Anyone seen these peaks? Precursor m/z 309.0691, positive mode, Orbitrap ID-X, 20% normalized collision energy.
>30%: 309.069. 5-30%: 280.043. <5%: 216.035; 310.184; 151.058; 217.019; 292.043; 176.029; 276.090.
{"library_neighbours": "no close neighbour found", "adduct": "[M+H-H2O]+", "candidate_formulas": "C17H14N2O3S (-0.4 ppm), C7H18ClF2N4O4P (+0.5 ppm), C11H13F3N2O6 (-0.6 ppm), C10H11FN8O2S (+4.3 ppm); 43 CHNOPSFCl formulas within 5 ppm", "formula": "C17H14N2O3S", "precursor_ion": "C17H13N2O2S+", "smiles": "OC(CNc1nc2ccccc2o1)c1ccc(-c2ccco2)s1"}
